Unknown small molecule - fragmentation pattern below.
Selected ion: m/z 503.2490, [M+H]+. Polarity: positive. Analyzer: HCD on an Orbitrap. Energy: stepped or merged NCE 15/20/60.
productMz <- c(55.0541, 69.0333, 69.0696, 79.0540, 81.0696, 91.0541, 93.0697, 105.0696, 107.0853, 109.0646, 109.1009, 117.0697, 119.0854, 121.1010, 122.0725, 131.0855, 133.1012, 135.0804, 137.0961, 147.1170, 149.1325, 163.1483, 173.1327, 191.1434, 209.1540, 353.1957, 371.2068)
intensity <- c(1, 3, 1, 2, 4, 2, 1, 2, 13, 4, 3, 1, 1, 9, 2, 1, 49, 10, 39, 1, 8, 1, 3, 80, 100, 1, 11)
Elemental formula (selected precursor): C24H39O11+
Assigned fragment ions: 209.1540 C13H21O2+; 191.1434 C13H19O+; 133.1012 C10H13+
What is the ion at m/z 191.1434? C13H19O+
Elemental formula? C24H38O11
Groups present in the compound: ketone, alcohol, glycoside
Structure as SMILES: CC1=CC(=O)CC(C)(C)C1C=CC(C)OC1OC(COC2OCC(O)C(O)C2O)C(O)C(O)C1O
Chemical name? Eriojaposide A
